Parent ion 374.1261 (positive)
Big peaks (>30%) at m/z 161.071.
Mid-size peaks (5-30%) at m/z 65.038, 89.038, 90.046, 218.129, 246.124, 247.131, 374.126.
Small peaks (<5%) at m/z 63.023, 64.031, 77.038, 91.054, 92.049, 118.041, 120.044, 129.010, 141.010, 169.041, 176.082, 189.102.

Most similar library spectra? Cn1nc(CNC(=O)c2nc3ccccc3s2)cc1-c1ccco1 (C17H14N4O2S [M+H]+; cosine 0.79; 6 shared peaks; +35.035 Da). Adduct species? [M+H]+. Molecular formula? C19H20ClN3O3. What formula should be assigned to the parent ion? C19H21ClN3O3+. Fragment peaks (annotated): 246.124 C13H16N3O2+; 218.129 C12H16N3O+; 176.082 C9H10N3O+; 161.071 C9H9N2O+; 65.038 C5H5+. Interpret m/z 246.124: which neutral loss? C6H5ClO. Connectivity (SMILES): c1(OC(C)(C)C(=O)NCc2cc(-c3ccco3)n(C)n2)ccc(Cl)cc1. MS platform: Orbitrap ID-X, MSn scans merged into one pseudo-MS2. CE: merged NCE 20/30/40/60.
